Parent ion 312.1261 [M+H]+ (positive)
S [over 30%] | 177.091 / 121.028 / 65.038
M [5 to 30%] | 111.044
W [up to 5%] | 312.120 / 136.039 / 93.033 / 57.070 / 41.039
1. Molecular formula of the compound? C15H21NO4S
2. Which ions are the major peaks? 177.091 C11H13O2+, 121.028 C7H5O2+, 93.033 C6H5O+, 65.038 C5H5+, 57.070 C4H9+
3. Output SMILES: CCCCOc1ccc(C(=O)NC2CCS(=O)(=O)C2)cc1
4. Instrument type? Orbitrap ID-X, MSn scans merged into one pseudo-MS2
5. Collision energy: merged NCE 15/20/40/60
